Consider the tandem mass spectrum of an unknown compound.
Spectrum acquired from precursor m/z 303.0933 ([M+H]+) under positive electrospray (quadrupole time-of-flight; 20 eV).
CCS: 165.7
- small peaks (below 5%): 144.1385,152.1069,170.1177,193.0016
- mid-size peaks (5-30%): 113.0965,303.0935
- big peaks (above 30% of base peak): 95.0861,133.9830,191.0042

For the [M+H]+ case the neutral comes to 303.0933 - 1.0073 = 302.0860 Da.
Even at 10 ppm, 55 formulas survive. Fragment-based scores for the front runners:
C13H19ClN2O2S +1.5 ppm, 99%
C9H20FN2O4PS -1.7 ppm, 99%
C12H19N2O3PS +2.1 ppm, 99%
C11H15FN4O3S +3.8 ppm, 98%
Fragment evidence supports C13H19ClN2O2S and C12H19N2O3PS equally; accepted formula C13H19ClN2O2S at +1.5 ppm with RDBE 5.
Subformula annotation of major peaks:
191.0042 C6H8ClN2OS+, loss of C7H12O
170.1177 C9H16NO2+, loss of C4H4ClNS
144.1385 C8H18NO+, loss of C5H2ClNOS
133.9830 C4H5ClNS+, loss of C9H15NO2
113.0965 C7H13O+, loss of C6H7ClN2OS
95.0861 C7H11+, loss of C6H9ClN2O2S
Parts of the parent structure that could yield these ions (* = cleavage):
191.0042 *N(C)C(=O)Nc1ccsc1Cl
170.1177 *C(=O)N(C)C1CCC(CO)CC1
144.1385 *N(C)C1CCC(CO)CC1
133.9830 *Nc1ccsc1Cl
So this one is 3-(2-chlorothiophen-3-yl)-1-[4-(hydroxymethyl)cyclohexyl]-1-methylurea, C13H19ClN2O2S, with SMILES CN(C(=O)Nc1ccsc1Cl)C1CCC(CO)CC1.
